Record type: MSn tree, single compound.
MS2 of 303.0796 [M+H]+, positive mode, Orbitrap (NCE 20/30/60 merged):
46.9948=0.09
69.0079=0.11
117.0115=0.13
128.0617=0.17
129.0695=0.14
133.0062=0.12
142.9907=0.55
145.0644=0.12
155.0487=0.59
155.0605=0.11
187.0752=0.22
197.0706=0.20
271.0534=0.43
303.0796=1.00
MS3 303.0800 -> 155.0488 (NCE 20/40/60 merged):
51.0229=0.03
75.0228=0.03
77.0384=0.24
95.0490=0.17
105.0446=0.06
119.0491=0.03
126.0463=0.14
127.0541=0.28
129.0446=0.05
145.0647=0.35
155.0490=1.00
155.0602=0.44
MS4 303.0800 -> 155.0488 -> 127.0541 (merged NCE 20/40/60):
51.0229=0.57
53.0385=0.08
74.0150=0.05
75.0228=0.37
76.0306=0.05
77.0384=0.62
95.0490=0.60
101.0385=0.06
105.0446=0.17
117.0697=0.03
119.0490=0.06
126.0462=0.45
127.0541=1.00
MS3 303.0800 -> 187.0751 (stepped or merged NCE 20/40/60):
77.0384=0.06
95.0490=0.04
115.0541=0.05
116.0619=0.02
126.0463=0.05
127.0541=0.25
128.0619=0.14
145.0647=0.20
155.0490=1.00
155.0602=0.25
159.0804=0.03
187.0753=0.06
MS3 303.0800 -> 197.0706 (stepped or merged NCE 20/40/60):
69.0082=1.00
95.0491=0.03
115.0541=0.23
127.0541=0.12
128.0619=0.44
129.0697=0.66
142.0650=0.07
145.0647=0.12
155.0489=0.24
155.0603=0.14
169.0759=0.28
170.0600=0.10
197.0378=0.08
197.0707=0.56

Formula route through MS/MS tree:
C15H15N2O3S+ -(C3H4N2OS)-> C12H11O2+
C15H15N2O3S+ -(C3H6O2S)-> C12H9N2O+
{"formula": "C15H14N2O3S", "smiles": "COC(=O)C1=C(C)N=C2SCC(=O)N2C1c1ccccc1"}
